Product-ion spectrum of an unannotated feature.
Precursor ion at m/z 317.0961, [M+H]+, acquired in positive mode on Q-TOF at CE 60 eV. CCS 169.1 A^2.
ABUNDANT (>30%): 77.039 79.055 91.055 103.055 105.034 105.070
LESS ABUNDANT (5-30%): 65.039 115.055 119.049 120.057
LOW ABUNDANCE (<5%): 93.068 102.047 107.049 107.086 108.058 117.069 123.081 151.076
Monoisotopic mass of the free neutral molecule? 316.0882
What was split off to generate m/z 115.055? C7H10N2O3S
Substructure-indicative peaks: 77.039 = phenyl
What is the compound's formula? C16H16N2O3S
Substructures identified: methoxy, benzene ring, imidazole
What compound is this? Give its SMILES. COc1ccc(S(=O)(=O)n2cnc3ccccc32)c(C)c1C
